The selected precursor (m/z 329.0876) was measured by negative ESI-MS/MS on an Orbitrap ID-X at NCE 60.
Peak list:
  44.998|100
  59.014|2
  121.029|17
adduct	[M+HCOO]-
formula	C13H16O7
precursor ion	C14H17O9-
fragments	121.029 C7H5O2-, 44.998 CHO2-
np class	Shikimates and Phenylpropanoids > Phenolic acids (C6-C1)
smiles	O=C(OC1OC(CO)C(O)C(O)C1O)c1ccccc1
name	periplanetin
main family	Rosaceae
